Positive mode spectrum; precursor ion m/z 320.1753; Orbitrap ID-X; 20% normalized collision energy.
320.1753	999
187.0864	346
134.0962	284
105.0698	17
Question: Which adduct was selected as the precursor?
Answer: [M+H]+
Question: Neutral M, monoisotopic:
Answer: 319.1685
Question: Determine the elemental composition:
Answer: C20H21N3O
Question: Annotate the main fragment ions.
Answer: 187.0864 C11H11N2O+; 134.0962 C9H12N+
Question: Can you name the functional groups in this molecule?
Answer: lactam; benzene ring; imidazole
Question: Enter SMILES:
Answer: Cn1c(C2CC(=O)N(CCc3ccccc3)C2)nc2ccccc21
